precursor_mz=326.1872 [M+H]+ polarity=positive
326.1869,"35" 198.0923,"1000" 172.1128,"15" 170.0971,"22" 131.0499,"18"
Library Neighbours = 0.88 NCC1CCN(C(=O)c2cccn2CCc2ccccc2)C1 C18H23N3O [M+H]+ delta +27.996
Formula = C19H23N3O2
Fragments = 198.0923 C13H12NO+
Smiles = CC1NC(=O)CCC1NC(=O)c1cccn1CCc1ccccc1
Instrument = Bruker timsTOF Pro 2
Collision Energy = 20 eV
Ccs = 169.8
